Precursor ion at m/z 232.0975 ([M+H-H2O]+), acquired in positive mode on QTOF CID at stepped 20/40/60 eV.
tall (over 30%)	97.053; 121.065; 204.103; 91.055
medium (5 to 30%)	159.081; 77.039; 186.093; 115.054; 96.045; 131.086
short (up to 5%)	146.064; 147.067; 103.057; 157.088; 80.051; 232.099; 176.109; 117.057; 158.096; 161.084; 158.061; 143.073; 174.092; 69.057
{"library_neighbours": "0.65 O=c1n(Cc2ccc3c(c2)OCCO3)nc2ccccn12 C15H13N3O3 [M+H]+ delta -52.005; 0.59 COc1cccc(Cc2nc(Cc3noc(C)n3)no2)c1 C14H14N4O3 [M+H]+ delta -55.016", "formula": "C13H15NO4", "smiles": "Cc1ccccc1OCC(=O)NC1(C(=O)O)CC1"}
